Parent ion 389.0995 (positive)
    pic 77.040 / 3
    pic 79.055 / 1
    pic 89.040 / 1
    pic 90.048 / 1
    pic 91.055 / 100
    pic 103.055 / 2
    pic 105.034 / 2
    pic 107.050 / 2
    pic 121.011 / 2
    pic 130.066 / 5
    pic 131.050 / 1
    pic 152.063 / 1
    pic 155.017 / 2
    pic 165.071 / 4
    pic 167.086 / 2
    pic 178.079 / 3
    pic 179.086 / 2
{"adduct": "[M+H]+", "formula": "C19H20N2O3S2", "fragments": "130.066 C9H8N+, 91.055 C7H7+", "groups": "sulfonamide; thioether; benzene ring", "smiles": "CN(C)S(=O)(=O)c1cccc(CSCc2cc(-c3ccccc3)on2)c1", "instrument": "Bruker timsTOF Pro 2", "collision_energy": "60 eV", "ccs": "185.7"}
